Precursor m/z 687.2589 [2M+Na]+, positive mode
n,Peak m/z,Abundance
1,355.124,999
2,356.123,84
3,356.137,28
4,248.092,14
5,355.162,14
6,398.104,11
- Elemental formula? C15H19F3N2O3
- Which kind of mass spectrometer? Bruker timsTOF Pro 2
- Collision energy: 60 eV
- Collision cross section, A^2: 249.9
